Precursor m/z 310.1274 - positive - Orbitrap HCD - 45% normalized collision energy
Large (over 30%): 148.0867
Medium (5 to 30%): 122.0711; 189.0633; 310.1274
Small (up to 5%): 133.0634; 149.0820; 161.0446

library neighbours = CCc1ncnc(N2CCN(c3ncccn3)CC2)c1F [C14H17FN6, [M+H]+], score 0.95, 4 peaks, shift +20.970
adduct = [M+H]+
candidate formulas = C14H14F3N5 (0.0 ppm), C10H19F4NO5 (+0.6 ppm), C9H20FN7S2 (-1.4 ppm); 12 CHNOPSFCl formulas within 5 ppm
formula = C14H14F3N5
fragments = 189.0633 C8H8F3N2+; 148.0867 C8H10N3+; 122.0711 C6H8N3+
smiles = FC(F)(F)c1cc(N2CCN(c3ncccn3)CC2)ccn1
